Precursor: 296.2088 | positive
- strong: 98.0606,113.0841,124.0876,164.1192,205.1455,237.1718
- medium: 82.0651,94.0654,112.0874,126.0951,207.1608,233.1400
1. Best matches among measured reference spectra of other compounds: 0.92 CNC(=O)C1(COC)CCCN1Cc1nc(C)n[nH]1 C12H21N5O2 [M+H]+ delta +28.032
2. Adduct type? [M+H]+
3. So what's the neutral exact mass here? 295.2008
4. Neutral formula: C14H25N5O2
5. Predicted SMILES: n1c(CN2CCCC2(COC)C(=O)NC)n[nH]c1C(C)C
6. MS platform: Bruker timsTOF Pro 2
7. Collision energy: 40 eV
8. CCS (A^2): 171.3
